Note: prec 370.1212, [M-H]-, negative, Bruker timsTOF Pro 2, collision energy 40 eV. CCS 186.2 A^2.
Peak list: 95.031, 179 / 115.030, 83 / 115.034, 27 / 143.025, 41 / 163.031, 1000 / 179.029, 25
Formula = C19H18FN3O4
Groups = amide, benzene ring, aryl fluoride
Smiles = CCOc1ccc(-c2nonc2NC(=O)c2ccccc2F)cc1OCC
